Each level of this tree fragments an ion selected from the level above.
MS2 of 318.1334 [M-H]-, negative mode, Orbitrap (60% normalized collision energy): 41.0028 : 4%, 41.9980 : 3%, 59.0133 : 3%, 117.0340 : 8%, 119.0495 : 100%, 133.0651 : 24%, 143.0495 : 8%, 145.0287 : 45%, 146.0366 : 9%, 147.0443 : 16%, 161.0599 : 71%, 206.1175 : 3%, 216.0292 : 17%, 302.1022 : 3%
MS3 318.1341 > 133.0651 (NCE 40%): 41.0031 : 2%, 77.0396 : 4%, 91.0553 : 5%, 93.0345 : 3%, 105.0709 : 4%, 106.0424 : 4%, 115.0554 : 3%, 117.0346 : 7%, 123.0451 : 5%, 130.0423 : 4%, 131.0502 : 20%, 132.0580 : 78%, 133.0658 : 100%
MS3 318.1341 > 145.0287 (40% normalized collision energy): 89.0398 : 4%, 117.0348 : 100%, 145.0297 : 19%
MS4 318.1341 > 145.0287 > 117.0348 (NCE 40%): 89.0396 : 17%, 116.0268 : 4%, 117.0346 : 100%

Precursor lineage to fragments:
C17H20NO5- -(C8H11NO4)-> C9H9O-
C17H20NO5- -(C8H15NO3)-> C9H5O2- -(CO)-> C8H5O-
Formula: C17H21NO5. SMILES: CCOCCCN1C(=O)C(O)=C(C(C)=O)C1c1ccc(O)cc1.
